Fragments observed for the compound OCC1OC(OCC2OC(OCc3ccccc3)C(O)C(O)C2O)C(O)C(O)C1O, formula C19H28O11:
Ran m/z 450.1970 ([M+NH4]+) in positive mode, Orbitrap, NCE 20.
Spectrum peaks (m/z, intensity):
85.028 0.51 "C4H5O2+"; 91.054 1.00 "C7H7+"; 97.028 0.50 "C5H5O2+"; 115.039 0.13 "C5H7O3+"; 127.039 0.30 "C6H7O3+";
145.050 1.00 "C6H9O4+"; 161.044 0.13 "C6H9O5+"; 163.060 0.48 "C6H11O5+"; 217.086 0.18 "C13H13O3+"; 235.097 0.13 "C13H15O4+";
253.107 0.15 "C13H17O5+"; 325.113 0.10 "C12H21O10+"
